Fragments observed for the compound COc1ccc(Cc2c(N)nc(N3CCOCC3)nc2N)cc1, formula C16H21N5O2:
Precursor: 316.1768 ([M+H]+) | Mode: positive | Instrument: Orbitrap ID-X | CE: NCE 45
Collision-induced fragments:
intense (above 30% of base peak) | 208.119 [C9H14N5O+]
moderate (5-30%) | 164.093 [C7H10N5+] 272.151 [C14H18N5O+] 316.177 [C16H22N5O2+]
faint (below 5%) | 96.055 121.065 [C8H9O+]
